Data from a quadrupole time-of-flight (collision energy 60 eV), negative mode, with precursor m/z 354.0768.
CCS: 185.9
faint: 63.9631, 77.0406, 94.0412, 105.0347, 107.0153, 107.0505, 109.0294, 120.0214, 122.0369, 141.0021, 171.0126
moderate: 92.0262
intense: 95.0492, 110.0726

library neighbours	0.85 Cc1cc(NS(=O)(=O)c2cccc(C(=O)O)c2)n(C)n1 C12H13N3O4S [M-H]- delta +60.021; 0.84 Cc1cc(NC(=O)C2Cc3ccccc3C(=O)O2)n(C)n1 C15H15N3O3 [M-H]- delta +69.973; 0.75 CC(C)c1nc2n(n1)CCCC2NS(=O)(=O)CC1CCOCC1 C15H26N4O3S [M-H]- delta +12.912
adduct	[M-H]-
formula	C14H17N3O6S
fragments	110.0726 C5H8N3-; 107.0505 C7H7O-; 92.0262 C4H2N3-
smiles	COc1cc(S(=O)(=O)N(C)c2ccn(C)n2)cc(C(=O)O)c1OC
